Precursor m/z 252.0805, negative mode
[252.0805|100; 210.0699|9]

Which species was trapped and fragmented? [M-H]-
Neutral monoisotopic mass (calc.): 253.0885
What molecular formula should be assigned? C11H15N3O2S
Write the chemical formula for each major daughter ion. 210.0699 C9H12N3OS-
Neutral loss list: C2H2O (ketene) to 210.0699
Suggested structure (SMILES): CC(=O)Nc1nc(C(=O)N2CCCCC2)cs1
Instrument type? Orbitrap ID-X
Energy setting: NCE 20%
